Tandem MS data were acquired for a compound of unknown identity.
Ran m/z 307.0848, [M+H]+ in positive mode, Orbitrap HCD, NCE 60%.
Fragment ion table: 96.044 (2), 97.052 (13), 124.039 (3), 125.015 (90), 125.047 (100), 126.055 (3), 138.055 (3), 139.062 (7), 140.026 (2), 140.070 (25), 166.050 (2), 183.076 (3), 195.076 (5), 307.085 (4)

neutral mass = 306.0771
precursor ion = C15H16ClN2O3+
fragments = 195.076 C9H11N2O3+, 140.070 C7H10NO2+, 125.015 C7H6Cl+, 124.039 C6H6NO2+, 97.052 C5H7NO+
diagnostic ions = 125.015 = chlorobenzyl
formula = C15H15ClN2O3
rdbe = 9
groups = amide, methoxy, benzene ring, pyridine, aryl chloride
smiles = COc1cn(C)c(C(=O)NCc2ccc(Cl)cc2)cc1=O
